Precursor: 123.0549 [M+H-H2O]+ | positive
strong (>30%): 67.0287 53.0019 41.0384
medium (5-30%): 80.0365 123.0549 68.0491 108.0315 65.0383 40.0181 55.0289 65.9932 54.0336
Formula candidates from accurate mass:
C6H8N2O2 (-2.8 ppm)
Formula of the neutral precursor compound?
C6H8N2O2
What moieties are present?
carboxylic acid; pyrazole
Can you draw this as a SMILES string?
CCc1cc(C(=O)O)n[nH]1
Instrument:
Orbitrap ID-X
Which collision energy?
NCE 45
